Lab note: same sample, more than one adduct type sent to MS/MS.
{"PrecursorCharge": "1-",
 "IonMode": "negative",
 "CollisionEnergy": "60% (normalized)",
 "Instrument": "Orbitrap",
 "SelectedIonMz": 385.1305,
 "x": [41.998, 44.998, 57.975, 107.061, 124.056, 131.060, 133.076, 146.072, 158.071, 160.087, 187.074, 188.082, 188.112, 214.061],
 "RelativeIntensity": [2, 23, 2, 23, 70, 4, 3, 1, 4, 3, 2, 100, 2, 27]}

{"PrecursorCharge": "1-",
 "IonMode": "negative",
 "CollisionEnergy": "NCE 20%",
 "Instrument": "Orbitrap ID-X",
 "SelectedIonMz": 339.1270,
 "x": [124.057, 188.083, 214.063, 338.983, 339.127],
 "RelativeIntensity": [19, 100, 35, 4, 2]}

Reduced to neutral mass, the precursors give 340.1323 from 385.1305 as [M+HCOO]-; 340.1343 from 339.1270 as [M-H]-.
Formula: C18H17FN4O2
Fragments: from the [M-H]- precursor, 214.063 C11H8N3O2-, 188.083 C10H10N3O-, 124.057 C7H7FN-
Smiles: Cc1ccn2c(=O)c(NC(=O)Nc3ccc(C)c(F)c3)c(C)nc2c1
